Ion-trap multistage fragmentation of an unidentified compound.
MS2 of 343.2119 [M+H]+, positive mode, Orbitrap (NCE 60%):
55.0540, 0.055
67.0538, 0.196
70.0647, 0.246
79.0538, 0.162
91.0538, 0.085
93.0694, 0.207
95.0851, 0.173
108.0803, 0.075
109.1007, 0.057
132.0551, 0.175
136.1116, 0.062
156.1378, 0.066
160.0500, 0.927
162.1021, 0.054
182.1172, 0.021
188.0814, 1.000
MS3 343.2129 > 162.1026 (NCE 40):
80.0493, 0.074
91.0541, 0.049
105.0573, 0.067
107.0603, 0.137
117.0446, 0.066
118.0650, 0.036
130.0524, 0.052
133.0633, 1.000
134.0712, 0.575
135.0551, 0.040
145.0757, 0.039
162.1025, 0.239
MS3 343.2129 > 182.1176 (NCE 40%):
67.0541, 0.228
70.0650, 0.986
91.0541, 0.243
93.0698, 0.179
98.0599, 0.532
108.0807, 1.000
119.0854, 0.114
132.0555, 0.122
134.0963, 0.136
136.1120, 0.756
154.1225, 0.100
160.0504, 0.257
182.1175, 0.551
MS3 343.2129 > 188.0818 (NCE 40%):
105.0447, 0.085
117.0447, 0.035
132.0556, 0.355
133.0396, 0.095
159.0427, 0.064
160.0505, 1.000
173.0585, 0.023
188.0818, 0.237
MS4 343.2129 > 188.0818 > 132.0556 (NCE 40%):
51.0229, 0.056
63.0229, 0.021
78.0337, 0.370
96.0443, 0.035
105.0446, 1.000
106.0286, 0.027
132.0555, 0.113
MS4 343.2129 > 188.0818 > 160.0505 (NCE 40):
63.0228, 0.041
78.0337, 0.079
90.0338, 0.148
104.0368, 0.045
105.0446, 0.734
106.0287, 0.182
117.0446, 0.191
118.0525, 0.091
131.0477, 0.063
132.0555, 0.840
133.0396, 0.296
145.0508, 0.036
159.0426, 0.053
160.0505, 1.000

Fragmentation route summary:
C19H27N4O2+ -(C10H15NO2)-> C9H12N3+
C19H27N4O2+ -(C9H11N3)-> C10H16NO2+
C19H27N4O2+ -(C9H17NO)-> C10H10N3O+ -(C3H4O)-> C7H6N3+
C19H27N4O2+ -(C9H17NO)-> C10H10N3O+ -(C2H4)-> C8H6N3O+
1. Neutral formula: C19H26N4O2
2. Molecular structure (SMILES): CCn1ncc2ccc(NC(=O)N3CCCC3C3CCOCC3)cc21
